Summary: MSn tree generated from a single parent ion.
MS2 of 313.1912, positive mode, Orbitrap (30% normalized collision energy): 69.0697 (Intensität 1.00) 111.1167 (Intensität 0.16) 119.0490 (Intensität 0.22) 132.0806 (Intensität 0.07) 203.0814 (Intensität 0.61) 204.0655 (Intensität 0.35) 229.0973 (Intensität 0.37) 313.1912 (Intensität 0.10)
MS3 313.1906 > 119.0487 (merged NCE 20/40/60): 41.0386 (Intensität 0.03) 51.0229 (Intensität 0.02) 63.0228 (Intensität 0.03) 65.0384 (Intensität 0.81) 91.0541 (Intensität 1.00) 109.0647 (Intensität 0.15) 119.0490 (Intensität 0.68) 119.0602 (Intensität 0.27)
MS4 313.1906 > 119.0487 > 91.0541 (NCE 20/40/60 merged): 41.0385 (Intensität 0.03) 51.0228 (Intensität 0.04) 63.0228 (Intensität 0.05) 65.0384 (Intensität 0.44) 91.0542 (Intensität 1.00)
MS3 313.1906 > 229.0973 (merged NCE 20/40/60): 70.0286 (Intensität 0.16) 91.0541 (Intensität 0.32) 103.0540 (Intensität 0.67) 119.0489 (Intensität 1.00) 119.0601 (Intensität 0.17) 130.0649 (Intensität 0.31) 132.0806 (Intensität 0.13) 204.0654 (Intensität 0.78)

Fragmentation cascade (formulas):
C19H25N2O2+ -(C11H18N2O)-> C8H7O+ -(CO)-> C7H7+
C19H25N2O2+ -(C6H12)-> C13H13N2O2+
ADDUCT: [M+H]+
FORMULA: C19H24N2O2
SMILES: Cc1ccc(-c2cc(C(=O)N3C(C)CC(C)CC3C)no2)cc1
